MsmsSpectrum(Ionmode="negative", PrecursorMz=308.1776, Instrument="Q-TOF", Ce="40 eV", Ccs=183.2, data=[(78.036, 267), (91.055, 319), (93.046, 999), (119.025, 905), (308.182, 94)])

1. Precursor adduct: [M-H]-
2. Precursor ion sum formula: C19H22N3O-
3. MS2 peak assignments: 119.025 C6H3N2O-, 93.046 C5H5N2-, 91.055 C7H7-, 78.036 C5H4N-
4. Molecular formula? C19H23N3O
5. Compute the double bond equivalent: 10
6. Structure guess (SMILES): Cc1cccc(C2CCCCCN2C(=O)Nc2ccncc2)c1
7. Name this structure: 2-(3-methylphenyl)-N-(pyridin-4-yl)azepane-1-carboxamide
